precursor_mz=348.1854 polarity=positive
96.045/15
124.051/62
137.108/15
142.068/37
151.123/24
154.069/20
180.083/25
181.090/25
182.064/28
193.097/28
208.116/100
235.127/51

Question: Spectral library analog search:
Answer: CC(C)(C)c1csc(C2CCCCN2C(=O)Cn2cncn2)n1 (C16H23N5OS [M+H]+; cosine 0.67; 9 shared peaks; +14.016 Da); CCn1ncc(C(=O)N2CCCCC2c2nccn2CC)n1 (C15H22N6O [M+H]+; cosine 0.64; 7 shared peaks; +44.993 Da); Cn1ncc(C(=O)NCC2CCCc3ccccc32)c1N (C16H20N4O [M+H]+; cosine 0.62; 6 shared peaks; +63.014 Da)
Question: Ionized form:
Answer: [M+H]+
Question: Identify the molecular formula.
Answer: C17H25N5OS
Question: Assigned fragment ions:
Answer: 235.127 C13H19N2S+; 208.116 C12H18NS+; 124.051 C5H6N3O+
Question: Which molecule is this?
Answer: 2-(4-tert-butyl-1,3-thiazol-2-yl)-1-(1-ethyl-1H-1,2,3-triazole-4-carbonyl)piperidine
Question: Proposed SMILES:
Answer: CCn1cc(C(=O)N2CCCCC2c2nc(C(C)(C)C)cs2)nn1
Question: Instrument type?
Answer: Bruker timsTOF Pro 2
Question: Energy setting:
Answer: 40 eV
Question: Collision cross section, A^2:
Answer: 183.4
